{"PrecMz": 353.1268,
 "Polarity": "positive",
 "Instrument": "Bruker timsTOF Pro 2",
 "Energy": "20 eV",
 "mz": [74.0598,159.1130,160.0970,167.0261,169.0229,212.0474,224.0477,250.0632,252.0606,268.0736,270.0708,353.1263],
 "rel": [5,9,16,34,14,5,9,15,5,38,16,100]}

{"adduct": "[M+H]+", "formula": "C17H21ClN2O4", "smiles": "CC(C)NC(=O)OC1CN(C(=O)C2CCOc3ccc(Cl)cc32)C1"}
